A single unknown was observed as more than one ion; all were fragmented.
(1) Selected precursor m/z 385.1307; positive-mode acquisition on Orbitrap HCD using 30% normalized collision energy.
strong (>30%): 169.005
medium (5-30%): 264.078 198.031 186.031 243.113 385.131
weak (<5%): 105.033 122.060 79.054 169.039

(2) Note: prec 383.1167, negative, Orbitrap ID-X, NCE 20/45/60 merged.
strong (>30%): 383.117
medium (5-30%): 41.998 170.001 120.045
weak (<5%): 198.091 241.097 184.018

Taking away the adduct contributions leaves 384.1234 from 385.1307 as [M+H]+, 384.1240 from 383.1167 as [M-H]-.
Which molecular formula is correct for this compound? C21H21ClN2O3
Label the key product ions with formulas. from the [M-H]- precursor, 241.097 C14H13N2O2-; 198.091 C13H12NO-; 170.001 C7H5ClNO2-; 120.045 C7H6NO-; 41.998 CNO-
What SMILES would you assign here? COc1cc(Cl)ccc1C(=O)N1CC2CC(NC(=O)c3ccccc3)C1C2
